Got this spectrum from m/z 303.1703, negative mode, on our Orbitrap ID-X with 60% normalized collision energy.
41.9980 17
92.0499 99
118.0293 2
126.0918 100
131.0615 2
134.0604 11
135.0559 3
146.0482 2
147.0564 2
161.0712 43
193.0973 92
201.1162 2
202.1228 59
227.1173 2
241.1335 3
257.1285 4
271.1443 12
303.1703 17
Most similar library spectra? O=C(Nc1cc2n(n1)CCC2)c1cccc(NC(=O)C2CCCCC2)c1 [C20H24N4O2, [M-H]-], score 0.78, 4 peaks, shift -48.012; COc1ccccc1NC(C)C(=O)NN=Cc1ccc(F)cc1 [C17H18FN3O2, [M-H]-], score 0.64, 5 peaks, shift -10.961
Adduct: [M-H]-
Formula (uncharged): C17H24N2O3
Peak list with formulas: 193.0973 C10H13N2O2-, 126.0918 C7H12NO-, 92.0499 C6H6N-
Annotation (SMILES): COCCNC(=O)c1cccc(NC(=O)C2CCCCC2)c1
